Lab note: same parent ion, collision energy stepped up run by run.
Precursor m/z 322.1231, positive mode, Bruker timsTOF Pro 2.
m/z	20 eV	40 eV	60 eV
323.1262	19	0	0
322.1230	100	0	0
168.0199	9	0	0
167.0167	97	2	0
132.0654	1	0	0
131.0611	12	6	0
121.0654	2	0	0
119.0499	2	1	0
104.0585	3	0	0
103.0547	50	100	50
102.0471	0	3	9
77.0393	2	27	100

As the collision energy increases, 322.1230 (C15H20N3O3S+) gives way to 77.0393 (C6H5+) as the dominant ion.
Precursor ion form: [M+H]+. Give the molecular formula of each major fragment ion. 167.0167 C8H7O2S+; 103.0547 C8H7+; 77.0393 C6H5+. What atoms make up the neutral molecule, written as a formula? C15H19N3O3S. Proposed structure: C=Cc1ccc(S(=O)(=O)Nc2nnc(CCC(C)C)o2)cc1.
